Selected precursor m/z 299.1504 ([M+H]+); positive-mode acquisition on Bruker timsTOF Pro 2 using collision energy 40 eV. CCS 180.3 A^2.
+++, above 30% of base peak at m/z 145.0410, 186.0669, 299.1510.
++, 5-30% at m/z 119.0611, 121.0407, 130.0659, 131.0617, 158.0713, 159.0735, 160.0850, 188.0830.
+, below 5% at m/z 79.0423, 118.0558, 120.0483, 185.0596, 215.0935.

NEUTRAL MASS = 298.1430
PRECURSOR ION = C16H19N4O2+
FRAGMENTS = 188.0830 C10H10N3O+; 186.0669 C10H8N3O+; 158.0713 C9H8N3+
FORMULA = C16H18N4O2
RDBE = 10
GROUPS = amide; alcohol; pyridine; pyrrolidine; pyrazole
SMILES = Cc1c(C(=O)N2CC(O)C3(CC3)C2)cnn1-c1ccncc1
